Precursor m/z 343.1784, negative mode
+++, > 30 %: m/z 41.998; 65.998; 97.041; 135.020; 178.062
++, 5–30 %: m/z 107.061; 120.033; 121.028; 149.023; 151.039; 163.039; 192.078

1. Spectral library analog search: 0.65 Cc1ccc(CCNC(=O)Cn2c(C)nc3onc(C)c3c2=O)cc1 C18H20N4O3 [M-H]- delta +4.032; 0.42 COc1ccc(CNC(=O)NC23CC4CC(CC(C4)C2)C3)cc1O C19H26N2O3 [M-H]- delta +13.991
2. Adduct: [M-H]-
3. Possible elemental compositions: C18H24N4O3 (+2.4 ppm), C17H29ClN2O3 (-2.9 ppm), C18H32O2S2 (+3.8 ppm), C13H25ClN8O (+4.9 ppm); 23 CHNOPSFCl formulas within 5 ppm
4. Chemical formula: C18H24N4O3
5. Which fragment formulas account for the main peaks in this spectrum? 178.062 C8H8N3O2-; 163.039 C7H5N3O2-; 135.020 C6H3N2O2-; 121.028 C5H3N3O-; 41.998 CNO-
6. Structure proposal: CCc1noc2nc(C)n(CC(=O)NCCC3=CCCCC3)c(=O)c12
7. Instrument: Orbitrap ID-X
8. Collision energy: NCE 60%
